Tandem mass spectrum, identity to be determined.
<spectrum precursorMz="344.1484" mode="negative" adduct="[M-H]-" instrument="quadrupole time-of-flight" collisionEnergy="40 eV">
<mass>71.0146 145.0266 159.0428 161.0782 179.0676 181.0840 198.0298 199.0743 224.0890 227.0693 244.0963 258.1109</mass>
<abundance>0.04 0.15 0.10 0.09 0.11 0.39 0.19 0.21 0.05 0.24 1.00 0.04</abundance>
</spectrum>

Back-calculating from [M-H]-, 344.1484 + 1.0073 yields a neutral mass of 345.1557 Da.
For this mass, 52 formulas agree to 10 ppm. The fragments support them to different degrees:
C17H22F3NO3 +1.4 ppm, 100%
C15H19N7O3 +2.1 ppm, 100%
C13H24N5O4P -2.6 ppm, 89%
C20H21F2NO2 +4.8 ppm, 91%
C13H29FNO4PS +5.2 ppm, 96%
Coverage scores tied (C17H22F3NO3, C15H19N7O3); formula set to C17H22F3NO3 (+1.4 ppm, RDBE 6).
Working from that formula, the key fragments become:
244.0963 C12H13F3NO-, loss of C5H8O2
227.0693 C12H10F3O-, loss of C5H11NO2
199.0743 C11H10F3-, loss of C6H11NO3
198.0298 C10H5F3O-, loss of C7H16NO2
145.0266 C7H4F3-, loss of C10H17NO3
Final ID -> CCC(Cc1ccc(C(F)(F)F)cc1)C(=O)NCC1(O)CCOC1 | C17H22F3NO3
